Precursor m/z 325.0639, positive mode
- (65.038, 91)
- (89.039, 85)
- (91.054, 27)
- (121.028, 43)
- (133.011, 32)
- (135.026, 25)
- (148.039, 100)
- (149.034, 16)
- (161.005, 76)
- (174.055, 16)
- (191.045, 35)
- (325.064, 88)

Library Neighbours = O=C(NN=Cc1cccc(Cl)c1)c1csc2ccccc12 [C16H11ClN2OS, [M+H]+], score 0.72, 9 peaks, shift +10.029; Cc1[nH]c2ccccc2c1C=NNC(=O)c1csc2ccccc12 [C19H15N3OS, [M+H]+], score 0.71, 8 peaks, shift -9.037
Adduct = [M+H]+
Neutral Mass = 324.0569
Candidate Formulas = C17H12N2O3S (-0.7 ppm), C11H17ClF4O2S (-2.4 ppm), C10H6F6N6 (+2.5 ppm), C11H15Cl2FN4O2 (+3.1 ppm), C10H9FN8O2S (+4.0 ppm); 45 CHNOPSFCl formulas within 5 ppm
Formula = C17H12N2O3S
Groups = amide; benzene ring; thiophene
Smiles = C1Oc2ccc(C=NNC(=O)c3csc4ccccc34)cc2O1
Name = N'-(1,3-benzodioxol-5-ylmethylene)-1-benzothiophene-3-carbohydrazide
Instrument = Orbitrap ID-X, MSn scans merged into one pseudo-MS2
Collision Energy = NCE 20/30/40/60 merged
